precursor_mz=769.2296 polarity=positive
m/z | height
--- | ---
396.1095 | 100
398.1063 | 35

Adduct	[2M+Na]+
Neutral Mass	373.1193
Formula	C19H20ClN3O3
Instrument	Bruker timsTOF Pro 2
Collision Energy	20/40/60 eV combined
Ccs	265.2
